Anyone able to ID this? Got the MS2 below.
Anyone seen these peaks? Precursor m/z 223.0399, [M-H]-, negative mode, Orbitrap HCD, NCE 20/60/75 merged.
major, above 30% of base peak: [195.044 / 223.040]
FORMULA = C14H8O3
SMILES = O=C1c2ccccc2C(=O)c2c(O)cccc21
NAME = 1-HYDROXYANTHRAQUINONE
MAIN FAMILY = Rubiaceae
